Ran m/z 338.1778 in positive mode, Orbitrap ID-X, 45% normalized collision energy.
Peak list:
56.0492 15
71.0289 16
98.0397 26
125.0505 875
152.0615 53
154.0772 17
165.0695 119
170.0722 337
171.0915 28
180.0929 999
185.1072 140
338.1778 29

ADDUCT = [M+H]+
FORMULA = C19H20FN5
SMILES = CCc1ncnc(N2CC(n3c(C4CC4)nc4ccccc43)C2)c1F
